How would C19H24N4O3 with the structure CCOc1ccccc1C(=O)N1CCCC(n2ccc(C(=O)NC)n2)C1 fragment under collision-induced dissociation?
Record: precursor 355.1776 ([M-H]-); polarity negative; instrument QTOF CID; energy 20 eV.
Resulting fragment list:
Large [>30%]: 124.0514 [C5H6N3O-],355.1791 [C19H23N4O3-]
Medium [5-30%]: 136.0399 [C7H6NO2-],164.0713 [C9H10NO2-],176.0836 [C9H10N3O-],190.1000 [C10H12N3O-],270.1228 [C15H16N3O2-],298.1592
Ion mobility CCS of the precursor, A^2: 193.6
